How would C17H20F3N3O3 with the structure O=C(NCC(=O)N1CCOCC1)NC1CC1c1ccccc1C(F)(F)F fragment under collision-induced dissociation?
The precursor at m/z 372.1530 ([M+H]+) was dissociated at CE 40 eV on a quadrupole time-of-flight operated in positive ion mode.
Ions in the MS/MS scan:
strong (>30%): 171.0769 [C7H11N2O3+] 145.0975 [C6H13N2O2+] 88.0764 [C4H10NO+]
medium (5-30%): 185.0579 [C10H8F3+] 165.0515 [C10H7F2+] 114.0553 [C5H8NO2+]
weak (<5%): 182.0777 [C10H10F2N+] 162.0719 [C10H9FN+] 128.0710 [C6H10NO2+] 128.0344 [C5H6NO3+] 100.0762 [C5H10NO+] 70.0662 [C4H8N+]
Ion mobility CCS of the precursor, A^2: 182.3
